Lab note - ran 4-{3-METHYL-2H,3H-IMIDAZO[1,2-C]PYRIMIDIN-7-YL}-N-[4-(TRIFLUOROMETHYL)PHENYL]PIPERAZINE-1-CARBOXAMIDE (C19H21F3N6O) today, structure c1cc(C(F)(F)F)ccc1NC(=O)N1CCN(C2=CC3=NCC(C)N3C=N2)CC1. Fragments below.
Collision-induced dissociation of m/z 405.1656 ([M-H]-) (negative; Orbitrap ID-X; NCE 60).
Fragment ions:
108.056; I=10.3 "C5H6N3-"
122.072; I=68.9 "C6H8N3-"
136.087; I=12.5 "C7H10N3-"
149.082; I=100.0 "C7H9N4-"
160.037; I=11.6 "C7H5F3N-"
161.082; I=22.3 "C8H9N4-"
163.098; I=21.2 "C8H11N4-"
175.098; I=9.6 "C9H11N4-"
189.114; I=8.4 "C10H13N4-"
191.129; I=18.1 "C10H15N4-"
218.140; I=90.3 "C11H16N5-"
